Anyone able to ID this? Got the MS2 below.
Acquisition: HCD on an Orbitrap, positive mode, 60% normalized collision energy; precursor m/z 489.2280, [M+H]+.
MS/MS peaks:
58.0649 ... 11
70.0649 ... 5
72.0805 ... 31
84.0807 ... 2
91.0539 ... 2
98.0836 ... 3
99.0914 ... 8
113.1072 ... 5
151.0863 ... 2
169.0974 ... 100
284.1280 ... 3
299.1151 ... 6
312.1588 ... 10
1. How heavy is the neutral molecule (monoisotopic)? 488.2206
2. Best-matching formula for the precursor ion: C23H33N6O4S+
3. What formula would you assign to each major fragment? 99.0914 C5H11N2+; 72.0805 C4H10N+; 58.0649 C3H8N+
4. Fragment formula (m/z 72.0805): C4H10N+
5. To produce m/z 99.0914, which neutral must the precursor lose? C18H22N4O4S
6. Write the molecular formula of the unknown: C23H32N6O4S
7. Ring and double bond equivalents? 11
8. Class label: Benzenesulfonamides
9. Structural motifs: tertiary amine, sulfonamide, benzene ring, piperazine, imidazole
10. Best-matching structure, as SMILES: CCCc1nc(C)c2c(=O)nc(-c3cc(S(=O)(=O)N4CCN(CC)CC4)ccc3OCC)[nH]n12
